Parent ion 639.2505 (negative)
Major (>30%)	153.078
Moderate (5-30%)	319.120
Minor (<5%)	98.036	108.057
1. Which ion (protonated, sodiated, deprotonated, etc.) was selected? [2M-H]-
2. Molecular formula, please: C15H17FN4O3
3. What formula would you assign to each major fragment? 153.078 C6H9N4O-; 98.036 C3H4N3O-
4. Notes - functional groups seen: amide, methoxy, benzene ring, aryl fluoride
5. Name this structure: 2-(5-fluoro-2-methoxyphenyl)-N-[(2R,3S)-2-(1H-1,2,4-triazol-5-yl)oxolan-3-yl]acetamide
6. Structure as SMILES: COc1ccc(F)cc1CC(=O)NC1CCOC1c1ncn[nH]1
7. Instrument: Bruker timsTOF Pro 2
8. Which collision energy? 60 eV
9. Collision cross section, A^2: 237.8
